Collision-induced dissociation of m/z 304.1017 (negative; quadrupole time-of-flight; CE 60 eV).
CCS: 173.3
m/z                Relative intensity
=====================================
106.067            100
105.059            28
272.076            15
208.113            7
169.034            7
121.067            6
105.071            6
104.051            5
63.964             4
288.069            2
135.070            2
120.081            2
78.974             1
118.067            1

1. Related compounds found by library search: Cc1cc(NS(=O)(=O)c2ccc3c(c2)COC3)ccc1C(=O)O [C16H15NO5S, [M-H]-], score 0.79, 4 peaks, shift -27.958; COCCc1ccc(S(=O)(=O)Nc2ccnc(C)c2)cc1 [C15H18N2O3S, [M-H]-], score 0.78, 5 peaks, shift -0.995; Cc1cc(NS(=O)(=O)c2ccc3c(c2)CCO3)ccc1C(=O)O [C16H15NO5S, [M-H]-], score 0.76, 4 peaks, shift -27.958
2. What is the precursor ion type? [M-H]-
3. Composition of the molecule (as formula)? C16H19NO3S
4. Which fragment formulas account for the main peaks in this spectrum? 272.076 C15H14NO2S-, 169.034 C8H9O2S-, 121.067 C8H9O-, 106.067 C7H8N-, 105.071 C8H9-, 105.059 C7H7N-, 104.051 C7H6N-, 63.964 O2S-
5. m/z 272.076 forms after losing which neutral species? CH4O
6. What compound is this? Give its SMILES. CCc1cccc(S(=O)(=O)Nc2cccc(CCO)c2)c1
